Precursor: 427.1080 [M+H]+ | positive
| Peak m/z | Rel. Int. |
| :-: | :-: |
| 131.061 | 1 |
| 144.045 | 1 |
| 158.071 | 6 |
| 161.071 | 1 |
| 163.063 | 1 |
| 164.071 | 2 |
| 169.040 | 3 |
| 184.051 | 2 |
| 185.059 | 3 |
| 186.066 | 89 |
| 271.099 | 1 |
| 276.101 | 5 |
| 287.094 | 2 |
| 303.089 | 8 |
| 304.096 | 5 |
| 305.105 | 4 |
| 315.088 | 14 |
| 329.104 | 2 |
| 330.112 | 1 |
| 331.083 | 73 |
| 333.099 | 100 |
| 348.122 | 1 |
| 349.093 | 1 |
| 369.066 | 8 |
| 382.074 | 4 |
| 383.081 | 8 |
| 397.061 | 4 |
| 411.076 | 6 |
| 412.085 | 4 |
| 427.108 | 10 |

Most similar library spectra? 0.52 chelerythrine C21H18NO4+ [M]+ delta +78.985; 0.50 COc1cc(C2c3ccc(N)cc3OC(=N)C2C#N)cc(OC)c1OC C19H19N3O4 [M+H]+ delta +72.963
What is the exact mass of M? 426.0998
Formula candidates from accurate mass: C20H18N4O5S (+2.2 ppm), C13H22ClF3N2O8 (-2.2 ppm), C13H21ClF2N8S2 (+4.7 ppm); 136 CHNOPSFCl formulas within 5 ppm
Neutral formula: C20H18N4O5S
What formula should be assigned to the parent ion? C20H19N4O5S+
What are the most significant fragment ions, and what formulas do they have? 383.081 C18H15N4O4S+; 369.066 C17H13N4O4S+; 333.099 C18H13N4O3+; 331.083 C18H11N4O3+; 315.088 C18H11N4O2+
Annotated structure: COc1cccc(-c2nc3c(c(S(C)(=O)=O)nn3-c3ccccc3)c(=O)[nH]2)c1OC
Which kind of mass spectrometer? Orbitrap ID-X
Collision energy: NCE 45%
